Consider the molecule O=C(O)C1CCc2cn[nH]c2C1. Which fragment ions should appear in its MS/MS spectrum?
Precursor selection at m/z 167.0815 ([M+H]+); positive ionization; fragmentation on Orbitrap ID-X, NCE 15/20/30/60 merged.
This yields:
[167.0814: 1000 C8H11N2O2+, 121.0758: 715 C7H9N2+, 94.0648: 226 C6H8N+, 81.0444: 187 C4H5N2+, 95.0488: 66, 67.0539: 64 C5H7+, 80.0491: 61 C5H6N+, 81.0569: 45, 53.0383: 40 C4H5+, 77.0382: 38, 104.0491: 27 C7H6N+, 54.0336: 27]
